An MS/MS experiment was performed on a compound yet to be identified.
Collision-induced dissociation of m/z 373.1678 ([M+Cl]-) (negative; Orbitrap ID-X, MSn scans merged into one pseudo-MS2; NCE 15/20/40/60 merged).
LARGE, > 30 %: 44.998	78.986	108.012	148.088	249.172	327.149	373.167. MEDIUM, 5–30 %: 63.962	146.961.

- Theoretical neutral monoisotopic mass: 338.1994
- State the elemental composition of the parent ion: C21H26ClN2O2-
- Note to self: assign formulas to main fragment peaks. 148.088 C10H12O-
- What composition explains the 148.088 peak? C10H12O-
- What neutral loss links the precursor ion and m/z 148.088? C11H14ClN2O
- Candidate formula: C21H26N2O2
- Rings/DBs: 10
- What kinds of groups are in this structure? amide, benzene ring, pyridine
- Structure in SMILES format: N(C(=O)CCc1ccccc1C)C(c1cccnc1)C1CCOCC1
